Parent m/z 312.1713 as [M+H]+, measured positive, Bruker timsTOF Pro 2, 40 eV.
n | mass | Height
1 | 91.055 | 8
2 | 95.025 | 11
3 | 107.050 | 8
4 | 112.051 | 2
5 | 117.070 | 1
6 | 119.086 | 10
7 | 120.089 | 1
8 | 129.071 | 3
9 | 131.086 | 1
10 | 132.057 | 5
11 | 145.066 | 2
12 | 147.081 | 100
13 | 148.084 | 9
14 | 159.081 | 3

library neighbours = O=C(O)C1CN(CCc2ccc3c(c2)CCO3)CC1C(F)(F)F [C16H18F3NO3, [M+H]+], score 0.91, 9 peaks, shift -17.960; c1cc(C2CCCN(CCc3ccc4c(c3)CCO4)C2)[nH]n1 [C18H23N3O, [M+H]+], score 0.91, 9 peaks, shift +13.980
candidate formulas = C18H21N3O2 (+2.1 ppm), C8H19F2N9O2 (+3.4 ppm), C14H27ClFNO3 (-7.5 ppm), C11H26FN5S2 (+8.5 ppm), C15H25N3O2S (-8.8 ppm); 26 CHNOPSFCl formulas within 10 ppm
formula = C18H21N3O2
fragments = 159.081 C11H11O+; 147.081 C10H11O+; 132.057 C7H6N3+; 119.086 C9H11+; 107.050 C7H7O+; 95.025 C4H3N2O+; 91.055 C7H7+
smiles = O=C(NC1CCc2cc(O)ccc2C1)c1ccnn1C1CCC1
